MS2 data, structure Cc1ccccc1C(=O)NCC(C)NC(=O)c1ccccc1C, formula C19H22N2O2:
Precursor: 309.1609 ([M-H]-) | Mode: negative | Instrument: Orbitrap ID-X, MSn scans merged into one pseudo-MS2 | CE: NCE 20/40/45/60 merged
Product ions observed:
41.9983		641 "CNO-"
134.0607		441 "C8H8NO-"
174.0922		41 "C11H12NO-"
309.1609		1000 "C19H21N2O2-"
